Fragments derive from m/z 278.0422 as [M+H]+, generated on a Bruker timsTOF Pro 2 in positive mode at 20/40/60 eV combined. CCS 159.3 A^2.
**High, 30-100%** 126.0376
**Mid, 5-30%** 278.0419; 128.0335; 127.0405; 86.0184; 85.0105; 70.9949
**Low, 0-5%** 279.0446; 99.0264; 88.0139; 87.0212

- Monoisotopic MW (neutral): 277.0344
- Lost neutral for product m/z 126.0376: C6H4N2OS
- Molecular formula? C12H11N3OS2
- Assigned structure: s1c(Cn2cnc3sccc3c2=O)nc(C)c1C
